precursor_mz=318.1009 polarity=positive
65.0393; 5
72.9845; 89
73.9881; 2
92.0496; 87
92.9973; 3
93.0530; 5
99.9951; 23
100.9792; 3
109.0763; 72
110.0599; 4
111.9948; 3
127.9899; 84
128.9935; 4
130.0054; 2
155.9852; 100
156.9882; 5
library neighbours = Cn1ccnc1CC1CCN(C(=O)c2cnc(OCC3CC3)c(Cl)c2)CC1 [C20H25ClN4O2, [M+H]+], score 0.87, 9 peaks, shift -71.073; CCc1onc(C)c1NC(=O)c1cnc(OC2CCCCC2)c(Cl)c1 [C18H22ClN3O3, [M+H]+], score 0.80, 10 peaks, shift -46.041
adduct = [M+H]+
neutral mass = 317.0931
formula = C16H16ClN3O2
precursor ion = C16H17ClN3O2+
fragments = 155.9852 C6H3ClNO2+; 127.9899 C5H3ClNO+; 92.0496 C6H6N+
smiles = Cc1ccnc(NC(=O)c2cnc(OCC3CC3)c(Cl)c2)c1
instrument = Bruker timsTOF Pro 2
collision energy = 60 eV
ccs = 181.1
